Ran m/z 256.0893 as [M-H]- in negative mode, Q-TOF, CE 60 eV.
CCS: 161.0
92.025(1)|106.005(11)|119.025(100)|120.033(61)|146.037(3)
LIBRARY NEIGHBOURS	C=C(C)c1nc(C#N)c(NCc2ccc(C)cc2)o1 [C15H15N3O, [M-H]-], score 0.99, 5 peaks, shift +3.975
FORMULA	C14H12FN3O
SMILES	C=C(C)c1nc(C#N)c(NCc2ccc(F)cc2)o1
NAME	5-{[(4-fluorophenyl)methyl]amino}-2-(prop-1-en-2-yl)-1,3-oxazole-4-carbonitrile
